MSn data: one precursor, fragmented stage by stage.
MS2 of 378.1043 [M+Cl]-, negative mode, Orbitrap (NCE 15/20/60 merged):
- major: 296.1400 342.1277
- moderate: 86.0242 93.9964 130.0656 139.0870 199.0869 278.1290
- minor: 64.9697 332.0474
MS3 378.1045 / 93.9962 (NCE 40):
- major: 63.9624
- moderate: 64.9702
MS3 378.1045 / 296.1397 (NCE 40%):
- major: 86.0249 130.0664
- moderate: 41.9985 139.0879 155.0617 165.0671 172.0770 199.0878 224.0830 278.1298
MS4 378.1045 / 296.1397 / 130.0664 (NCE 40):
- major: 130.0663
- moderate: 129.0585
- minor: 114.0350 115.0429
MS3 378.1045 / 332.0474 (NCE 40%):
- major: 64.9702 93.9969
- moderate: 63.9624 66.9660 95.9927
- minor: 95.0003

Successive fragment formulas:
C18H21ClN3O2S-, minus CH3ClS gives C17H18N3O2-, minus C8H10N2O2 gives C9H8N-
C18H21ClN3O2S-, minus ClH11 gives C18H10N3O2S-
FORMULA	C18H21N3O2S
SMILES	Cc1cccc2cc(C(=O)N3CSCC3C(=O)NCC3CC3)[nH]c12
